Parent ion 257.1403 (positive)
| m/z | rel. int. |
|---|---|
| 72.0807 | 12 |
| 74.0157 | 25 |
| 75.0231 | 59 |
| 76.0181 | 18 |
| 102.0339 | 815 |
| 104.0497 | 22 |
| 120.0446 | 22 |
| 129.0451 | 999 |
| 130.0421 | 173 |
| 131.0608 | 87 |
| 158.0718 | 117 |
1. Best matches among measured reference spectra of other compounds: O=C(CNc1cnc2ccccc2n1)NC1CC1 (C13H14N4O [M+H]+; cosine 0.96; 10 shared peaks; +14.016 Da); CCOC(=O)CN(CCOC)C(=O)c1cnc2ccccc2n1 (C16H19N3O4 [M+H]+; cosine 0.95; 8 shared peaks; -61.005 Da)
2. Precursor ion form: [M+H]+
3. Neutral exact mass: 256.1324
4. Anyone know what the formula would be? C14H16N4O
5. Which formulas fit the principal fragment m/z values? 158.0718 C9H8N3+, 131.0608 C8H7N2+, 129.0451 C8H5N2+
6. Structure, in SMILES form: O=C(CNc1cnc2ccccc2n1)N1CCCC1
7. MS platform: Bruker timsTOF Pro 2
8. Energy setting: 60 eV
9. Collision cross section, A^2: 159.4
